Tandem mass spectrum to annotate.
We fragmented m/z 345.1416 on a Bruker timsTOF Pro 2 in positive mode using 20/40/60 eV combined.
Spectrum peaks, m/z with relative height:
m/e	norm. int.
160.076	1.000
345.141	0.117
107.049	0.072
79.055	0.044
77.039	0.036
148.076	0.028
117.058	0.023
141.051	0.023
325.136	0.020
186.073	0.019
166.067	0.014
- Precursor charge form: [M+H]+
- Identify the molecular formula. C19H18F2N2O2
- Does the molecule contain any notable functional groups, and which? amide, benzene ring
- Proposed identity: 2-[3-(difluoromethyl)phenyl]-N-[2-(4-methyl-1,3-benzoxazol-2-yl)ethyl]acetamide
- Structure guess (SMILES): Cc1cccc2oc(CCNC(=O)Cc3cccc(C(F)F)c3)nc12
